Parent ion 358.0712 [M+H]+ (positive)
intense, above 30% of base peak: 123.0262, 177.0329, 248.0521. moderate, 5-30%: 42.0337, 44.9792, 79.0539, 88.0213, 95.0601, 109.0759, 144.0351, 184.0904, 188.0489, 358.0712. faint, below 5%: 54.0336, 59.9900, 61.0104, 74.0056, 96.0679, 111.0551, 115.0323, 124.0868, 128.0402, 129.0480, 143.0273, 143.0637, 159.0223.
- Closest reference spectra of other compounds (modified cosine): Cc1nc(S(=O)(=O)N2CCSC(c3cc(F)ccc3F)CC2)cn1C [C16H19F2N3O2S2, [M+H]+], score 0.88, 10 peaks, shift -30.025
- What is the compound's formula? C14H19N3O2S3
- Formula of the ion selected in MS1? C14H20N3O2S3+
- Which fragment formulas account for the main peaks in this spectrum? 248.0521 C8H14N3O2S2+; 123.0262 C7H7S+; 42.0337 C2H4N+
- Inferred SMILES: Cc1nc(S(=O)(=O)N2CCSC(c3cccs3)CC2)cn1C
- MS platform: Orbitrap ID-X
- CE: NCE 20/30/60 merged
